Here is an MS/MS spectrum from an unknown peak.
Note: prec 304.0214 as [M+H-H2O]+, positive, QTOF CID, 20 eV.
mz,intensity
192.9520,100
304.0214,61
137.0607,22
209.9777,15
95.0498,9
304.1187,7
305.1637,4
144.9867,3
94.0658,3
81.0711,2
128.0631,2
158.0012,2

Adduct [M+H-H2O]+ -> M = 304.0214 + 17.0033 = 321.0247 Da
formula_candidates=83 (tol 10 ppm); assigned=C12H13ClFNO4S; error=+2.8 ppm; rdbe=6
My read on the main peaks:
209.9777 C9H5ClNOS+, loss of C3H7FO2
192.9520 C6H3ClFO2S+, loss of C6H9NO
Substructure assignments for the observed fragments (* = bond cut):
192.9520 *S(=O)(=O)c1ccc(Cl)cc1F
Identity: rac-(1R,3S)-3-(4-chloro-2-fluorobenzenesulfonamido)cyclopentane-1-carboxylic acid, C12H13ClFNO4S, structure O=C(O)C1CCC(NS(=O)(=O)c2ccc(Cl)cc2F)C1.
